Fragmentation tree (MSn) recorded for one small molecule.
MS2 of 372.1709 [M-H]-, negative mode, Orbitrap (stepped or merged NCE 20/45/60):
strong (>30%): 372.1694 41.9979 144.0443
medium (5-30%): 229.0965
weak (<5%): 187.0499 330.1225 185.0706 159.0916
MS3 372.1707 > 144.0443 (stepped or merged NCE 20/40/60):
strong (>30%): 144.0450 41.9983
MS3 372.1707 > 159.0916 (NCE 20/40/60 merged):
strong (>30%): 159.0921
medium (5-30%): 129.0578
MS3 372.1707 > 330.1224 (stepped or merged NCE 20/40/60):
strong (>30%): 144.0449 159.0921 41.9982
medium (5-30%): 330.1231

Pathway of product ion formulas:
C23H22N3O2- -(C14H16N2O)-> C9H6NO-
C23H22N3O2- -(C13H11NO2)-> C10H11N2-
C23H22N3O2- -(C3H6)-> C20H16N3O2-
- Chemical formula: C23H23N3O2
- Report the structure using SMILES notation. CC(C)n1cc(C(=O)NCCc2c[nH]c3ccccc23)c2ccccc2c1=O
